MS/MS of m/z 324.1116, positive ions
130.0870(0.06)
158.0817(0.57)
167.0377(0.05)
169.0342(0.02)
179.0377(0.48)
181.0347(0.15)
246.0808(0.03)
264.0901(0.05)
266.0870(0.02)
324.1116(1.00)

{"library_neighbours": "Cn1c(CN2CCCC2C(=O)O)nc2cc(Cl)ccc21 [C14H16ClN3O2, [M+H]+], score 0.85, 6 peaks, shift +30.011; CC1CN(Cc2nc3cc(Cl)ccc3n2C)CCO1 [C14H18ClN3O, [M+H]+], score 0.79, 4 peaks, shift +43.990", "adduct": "[M+H]+", "candidate_formulas": "C15H18ClN3O3 (+2.0 ppm), C13H22FNO3S2 (+5.6 ppm), C8H15ClFN9O2 (+6.8 ppm), C11H19F5NO2P (-9.4 ppm); 56 CHNOPSFCl formulas within 10 ppm", "formula": "C15H18ClN3O3", "rdbe": "8", "smiles": "COC(=O)C1CC(O)CN1Cc1nc2cc(Cl)ccc2n1C", "instrument": "Bruker timsTOF Pro 2", "collision_energy": "20 eV", "ccs": "174.9"}
